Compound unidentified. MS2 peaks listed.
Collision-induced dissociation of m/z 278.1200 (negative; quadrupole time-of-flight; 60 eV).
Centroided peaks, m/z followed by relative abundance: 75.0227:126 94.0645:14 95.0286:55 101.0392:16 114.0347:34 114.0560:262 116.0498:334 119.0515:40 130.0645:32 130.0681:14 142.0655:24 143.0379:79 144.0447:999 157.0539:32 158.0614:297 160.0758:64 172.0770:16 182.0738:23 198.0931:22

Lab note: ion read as [M-H]-, so M = 278.1200 + 1.0073 = 279.1273 Da.
Accurate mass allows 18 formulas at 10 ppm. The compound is C15H18FNO3 (+0.7 ppm, 7 rings plus double bonds).
MS2 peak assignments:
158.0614 C10H8NO-, loss of C5H9FO2
144.0447 C9H6NO-, loss of C6H11FO2
143.0379 C9H5NO-, loss of C6H12FO2
114.0560 C5H8NO2-, loss of C10H9FO
75.0227 C6H3-, loss of C9H14FNO3
Structure: CC(CC(=O)N1CCC(C(=O)O)C1)c1ccccc1F (C15H18FNO3).
